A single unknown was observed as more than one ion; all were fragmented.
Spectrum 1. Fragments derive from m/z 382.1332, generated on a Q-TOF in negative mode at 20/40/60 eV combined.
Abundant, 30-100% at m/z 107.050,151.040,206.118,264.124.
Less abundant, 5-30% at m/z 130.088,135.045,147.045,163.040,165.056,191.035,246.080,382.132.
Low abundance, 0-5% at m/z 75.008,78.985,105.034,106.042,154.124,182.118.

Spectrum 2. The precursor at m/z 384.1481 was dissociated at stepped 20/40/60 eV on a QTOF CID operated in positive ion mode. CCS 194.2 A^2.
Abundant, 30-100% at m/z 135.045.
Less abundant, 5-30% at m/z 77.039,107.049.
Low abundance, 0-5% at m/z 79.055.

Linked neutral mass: 383.1405 from 382.1332 as [M-H]-; 383.1408 from 384.1481 as [M+H]+
Give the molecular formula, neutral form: C18H25NO6S
Dominant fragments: from the [M-H]- precursor, 264.124 C14H18NO4-, 206.118 C12H16NO2-, 151.040 C8H7O3-, 135.045 C8H7O2-, 107.050 C7H7O-
Enter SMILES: Cc1ccc(O)c(C(=O)OCC(=O)N(CC(C)C)C2CCS(=O)(=O)C2)c1
